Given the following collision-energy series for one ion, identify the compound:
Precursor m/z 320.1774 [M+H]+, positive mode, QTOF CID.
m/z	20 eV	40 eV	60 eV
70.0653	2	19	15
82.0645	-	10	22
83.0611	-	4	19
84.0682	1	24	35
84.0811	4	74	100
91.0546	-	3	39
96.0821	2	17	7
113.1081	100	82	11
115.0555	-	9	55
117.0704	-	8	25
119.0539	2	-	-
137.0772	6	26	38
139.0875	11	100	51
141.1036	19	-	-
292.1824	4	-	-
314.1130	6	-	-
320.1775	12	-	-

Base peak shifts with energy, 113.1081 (C6H13N2+) first, then 84.0811 (C5H10N+) at the top of the ramp.
FORMULA: C17H22FN3O2
NAME: 4-cyclopropyl-N-[2-(4-fluoro-2-methylphenyl)ethyl]-3-oxopiperazine-1-carboxamide
SMILES: Cc1cc(F)ccc1CCNC(=O)N1CCN(C2CC2)C(=O)C1
